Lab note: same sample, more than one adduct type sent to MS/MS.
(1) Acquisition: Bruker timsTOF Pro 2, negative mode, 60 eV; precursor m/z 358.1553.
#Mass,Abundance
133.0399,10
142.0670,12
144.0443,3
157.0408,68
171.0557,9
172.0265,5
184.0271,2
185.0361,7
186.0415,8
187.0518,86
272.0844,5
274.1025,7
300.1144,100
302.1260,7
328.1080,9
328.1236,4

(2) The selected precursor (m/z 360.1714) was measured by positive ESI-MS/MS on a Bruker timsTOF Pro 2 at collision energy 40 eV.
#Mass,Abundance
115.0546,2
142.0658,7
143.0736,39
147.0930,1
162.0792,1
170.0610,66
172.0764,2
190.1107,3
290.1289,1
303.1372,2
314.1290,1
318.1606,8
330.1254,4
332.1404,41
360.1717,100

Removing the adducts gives 359.1626 from 358.1553 as [M-H]-; 359.1641 from 360.1714 as [M+H]+.
Which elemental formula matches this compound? C22H21N3O2
Major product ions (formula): from the [M-H]- precursor, 300.1144 C19H14N3O-; 187.0518 C10H7N2O2-; 171.0557 C10H7N2O-; 157.0408 C9H5N2O-; 142.0670 C10H8N-
SMILES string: CCN1C(=O)CCc2cc(NC(=O)c3ccc4nc(C)ccc4c3)ccc21
